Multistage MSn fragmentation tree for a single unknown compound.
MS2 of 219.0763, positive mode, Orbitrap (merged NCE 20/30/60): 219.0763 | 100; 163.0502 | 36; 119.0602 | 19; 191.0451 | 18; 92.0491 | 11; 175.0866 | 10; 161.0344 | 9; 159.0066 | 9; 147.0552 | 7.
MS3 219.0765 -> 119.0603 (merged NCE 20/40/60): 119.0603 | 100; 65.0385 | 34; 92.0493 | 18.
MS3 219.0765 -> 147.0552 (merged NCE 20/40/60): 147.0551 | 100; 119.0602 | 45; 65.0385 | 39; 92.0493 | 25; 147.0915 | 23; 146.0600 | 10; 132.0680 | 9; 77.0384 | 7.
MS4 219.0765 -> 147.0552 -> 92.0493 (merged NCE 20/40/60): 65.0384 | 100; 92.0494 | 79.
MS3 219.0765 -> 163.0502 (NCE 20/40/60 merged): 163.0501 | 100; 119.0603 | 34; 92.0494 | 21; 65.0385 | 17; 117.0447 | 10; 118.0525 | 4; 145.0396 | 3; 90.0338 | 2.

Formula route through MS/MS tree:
C11H11N2O3+ -(C4H4O3)-> C7H7N2+
C11H11N2O3+ -(C3H4O2)-> C8H7N2O+ -(C2HNO)-> C6H6N+
C11H11N2O3+ -(C3H4O)-> C8H7N2O2+
Q: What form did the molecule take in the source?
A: [M+H]+
Q: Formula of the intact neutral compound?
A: C11H10N2O3
Q: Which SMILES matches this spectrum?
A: O=C(O)c1ccc2[nH]c(=O)n(C3CC3)c2c1
